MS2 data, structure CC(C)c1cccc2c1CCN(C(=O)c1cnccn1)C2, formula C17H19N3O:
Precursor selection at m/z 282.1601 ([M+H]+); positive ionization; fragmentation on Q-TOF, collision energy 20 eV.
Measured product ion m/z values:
peak_mz | I(rel)
:--- | :---
282.1607 | 100.0
159.1172 | 71.9
240.1136 | 22.6
147.1171 | 12.8
131.0859 | 7.7
117.0704 | 5.5
CCS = 168.9
